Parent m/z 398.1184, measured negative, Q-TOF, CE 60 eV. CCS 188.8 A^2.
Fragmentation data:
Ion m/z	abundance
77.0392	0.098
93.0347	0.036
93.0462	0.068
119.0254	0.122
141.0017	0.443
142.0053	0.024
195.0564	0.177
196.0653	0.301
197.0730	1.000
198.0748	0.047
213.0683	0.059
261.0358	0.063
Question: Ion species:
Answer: [M-H]-
Question: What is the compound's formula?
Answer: C20H21N3O4S
Question: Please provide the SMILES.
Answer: O=C(Nc1ccccn1)c1cccc(S(=O)(=O)N2CC3CC4CC3C2C4O)c1
Question: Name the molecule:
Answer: 3-({2-hydroxy-4-azatricyclo[4.2.1.0,3,7]nonan-4-yl}sulfonyl)-N-(pyridin-2-yl)benzamide
